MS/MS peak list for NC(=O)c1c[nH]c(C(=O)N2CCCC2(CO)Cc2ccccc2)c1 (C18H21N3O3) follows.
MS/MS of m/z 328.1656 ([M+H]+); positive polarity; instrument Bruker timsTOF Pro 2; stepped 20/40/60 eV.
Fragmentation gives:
328.1659 (33) C18H22N3O3+, 310.1549 (21) C18H20N3O2+, 192.1391 (90) C12H18NO+, 174.1285 (81) C12H16N+, 166.0622 (8) C7H8N3O2+, 157.1019 (23) C12H13+, 154.0620 (9) C6H8N3O2+, 137.0352 (68) C6H5N2O2+, 129.0703 (38) C10H9+, 120.0084 (13) C6H2NO2+, 94.0290 (15) C5H4NO+, 91.0544 (100) C7H7+
